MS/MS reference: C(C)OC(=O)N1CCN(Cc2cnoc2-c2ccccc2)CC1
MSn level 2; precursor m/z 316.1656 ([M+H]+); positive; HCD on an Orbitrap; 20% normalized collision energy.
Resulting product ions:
* 105.033|7
* 113.071|5
* 158.060|100
* 159.113|20
